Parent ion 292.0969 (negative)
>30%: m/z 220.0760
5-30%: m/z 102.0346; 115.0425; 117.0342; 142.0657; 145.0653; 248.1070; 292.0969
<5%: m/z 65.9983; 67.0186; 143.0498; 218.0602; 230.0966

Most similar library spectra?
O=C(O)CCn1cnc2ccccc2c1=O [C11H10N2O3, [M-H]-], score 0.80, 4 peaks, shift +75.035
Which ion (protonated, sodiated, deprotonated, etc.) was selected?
[M-H]-
Molecular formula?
C18H15NO3
Proposed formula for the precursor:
C18H14NO3-
Key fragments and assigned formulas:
248.1070 C17H14NO-, 220.0760 C15H10NO-, 142.0657 C10H8N-, 115.0425 C8H5N-
Library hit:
oxaprozin
Q: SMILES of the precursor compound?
O=C(O)CCc1nc(-c2ccccc2)c(-c2ccccc2)o1
MS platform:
Orbitrap ID-X, MSn scans merged into one pseudo-MS2
Which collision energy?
NCE 20/30/40/60 merged
